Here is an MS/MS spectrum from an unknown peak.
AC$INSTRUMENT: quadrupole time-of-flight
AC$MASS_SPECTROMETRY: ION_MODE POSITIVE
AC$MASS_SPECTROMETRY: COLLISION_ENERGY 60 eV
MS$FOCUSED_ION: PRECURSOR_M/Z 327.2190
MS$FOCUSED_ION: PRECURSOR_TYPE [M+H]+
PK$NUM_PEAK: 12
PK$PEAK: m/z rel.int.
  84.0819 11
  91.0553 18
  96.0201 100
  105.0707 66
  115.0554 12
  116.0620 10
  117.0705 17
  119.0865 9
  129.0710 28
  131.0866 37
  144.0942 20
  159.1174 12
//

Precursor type [M+H]+; M(neutral) = 327.2190 - 1.0073 = 326.2117 Da.
Tolerance 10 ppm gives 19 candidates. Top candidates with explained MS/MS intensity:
C16H27FN4O2 -0.2 ppm, 88%
C19H26N4O +3.3 ppm, 97%
C16H30N4OS -7.1 ppm, 85%
Since C19H26N4O explains more fragment intensity than any rival, it was chosen (+3.3 ppm, RDBE 9).
Going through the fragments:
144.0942 C11H12+, loss of C8H15N4O
131.0866 C10H11+, loss of C9H16N4O
129.0710 C10H9+, loss of C9H18N4O
117.0705 C9H9+, loss of C10H18N4O
105.0707 C8H9+, loss of C11H18N4O
96.0201 C3H2N3O+, loss of C16H25N
91.0553 C7H7+, loss of C12H20N4O; benzyl/tropylium
The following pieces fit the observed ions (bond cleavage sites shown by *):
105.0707 *C(*)c1ccccc1C
96.0201 *C(=O)c1ncn(*)n1
91.0553 *c1ccccc1C
Our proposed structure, Cc1ccccc1C1CCN(C(=O)c2ncn(C(C)(C)C)n2)CC1, matches the formula C19H26N4O.
